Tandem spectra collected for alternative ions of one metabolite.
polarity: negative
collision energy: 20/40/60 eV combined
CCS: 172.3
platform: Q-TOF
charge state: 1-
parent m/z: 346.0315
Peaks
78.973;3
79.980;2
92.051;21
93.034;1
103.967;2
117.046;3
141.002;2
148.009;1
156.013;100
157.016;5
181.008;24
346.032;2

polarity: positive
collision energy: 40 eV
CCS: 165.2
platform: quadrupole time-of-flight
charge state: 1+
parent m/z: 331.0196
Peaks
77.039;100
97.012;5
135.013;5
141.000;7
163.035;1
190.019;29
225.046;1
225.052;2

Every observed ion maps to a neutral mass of 347.0388 from 346.0315 as [M-H]-; 347.0389 from 331.0196 as [M+H-NH3]+.
Formula	C15H13N3O3S2
Fragments	from the [M-H]- precursor, 156.013 C6H6NO2S-
Smiles	c1ccc(S(=O)(=O)N(CC(N)=O)c2nc3ccccc3s2)cc1
